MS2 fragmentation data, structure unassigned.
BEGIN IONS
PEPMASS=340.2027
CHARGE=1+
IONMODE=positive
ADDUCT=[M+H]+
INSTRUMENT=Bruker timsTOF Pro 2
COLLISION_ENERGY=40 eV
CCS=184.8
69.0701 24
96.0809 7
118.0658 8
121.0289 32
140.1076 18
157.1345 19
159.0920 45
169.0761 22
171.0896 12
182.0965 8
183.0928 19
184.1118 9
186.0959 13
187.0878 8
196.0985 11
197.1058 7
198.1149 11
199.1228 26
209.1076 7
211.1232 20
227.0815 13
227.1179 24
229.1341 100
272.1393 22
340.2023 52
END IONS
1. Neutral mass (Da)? 339.1947
2. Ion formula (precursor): C20H26N3O2+
3. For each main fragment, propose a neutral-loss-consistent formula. 272.1393 C15H18N3O2+, 229.1341 C14H17N2O+, 227.1179 C14H15N2O+, 199.1228 C13H15N2+, 169.0761 C11H9N2+, 159.0920 C10H11N2+, 121.0289 C7H5O2+, 69.0701 C5H9+
4. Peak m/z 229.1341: C14H17N2O+
5. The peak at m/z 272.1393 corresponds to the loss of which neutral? C5H8
6. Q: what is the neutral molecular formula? C20H25N3O2
7. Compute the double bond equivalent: 10
8. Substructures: amide, benzene ring, pyrazole
9. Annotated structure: Cc1ccccc1-n1nccc1C1OCCC1C(=O)NC(C)C1CC1
